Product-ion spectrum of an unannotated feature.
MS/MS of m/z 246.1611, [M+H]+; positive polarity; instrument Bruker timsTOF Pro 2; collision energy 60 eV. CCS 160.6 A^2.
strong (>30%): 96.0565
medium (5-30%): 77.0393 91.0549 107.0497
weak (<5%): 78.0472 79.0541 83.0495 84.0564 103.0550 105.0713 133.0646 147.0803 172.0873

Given [M+H]+, one obtains M = 246.1611 - 1.0073 = 245.1538 Da.
Filtering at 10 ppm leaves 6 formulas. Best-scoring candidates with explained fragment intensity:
C11H20FN3O2 -0.5 ppm, 97%
C12H24NO2P -2.6 ppm, 79%
C13H24ClNO -3.3 ppm, 75%
C14H19N3O +4.1 ppm, 100%
C11H23N3OS -9.6 ppm, 78%
Top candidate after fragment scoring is C14H19N3O at +4.1 ppm with RDBE 7.
Formulas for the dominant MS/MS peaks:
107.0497 C7H7O+, loss of C7H13N3
96.0565 C4H6N3+, loss of C10H14O
91.0549 C7H7+, loss of C7H13N3O
79.0541 C6H7+, loss of C8H13N3O
77.0393 C6H5+, loss of C8H15N3O; phenyl
Fragment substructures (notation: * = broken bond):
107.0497 *COc1ccccc1*
96.0565 *Cc1ncnn1C
79.0541 *c1ccccc1*
77.0393 *c1ccccc1*
The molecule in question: 5-[(2-tert-butylphenoxy)methyl]-1-methyl-1H-1,2,4-triazole (C14H19N3O), SMILES Cn1ncnc1COc1ccccc1C(C)(C)C.
